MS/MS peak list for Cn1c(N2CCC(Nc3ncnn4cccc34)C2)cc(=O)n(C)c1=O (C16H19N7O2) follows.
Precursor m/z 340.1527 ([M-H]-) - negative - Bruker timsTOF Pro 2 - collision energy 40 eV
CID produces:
BEGIN PEAKS
91.031=100 [C5H3N2-]
133.053=77 [C6H5N4-]
132.057=39 [C7H6N3-]
173.083=39 [C9H9N4-]
154.061=12 [C6H8N3O2-]
178.062=10 [C8H8N3O2-]
146.073=8 [C8H8N3-]
202.109=5 [C10H12N5-]
163.039=5
200.094=3 [C10H10N5-]
131.035=3 [C6H3N4-]
81.047=2 [C4H5N2-]
END PEAKS
Ion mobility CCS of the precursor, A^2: 186.0
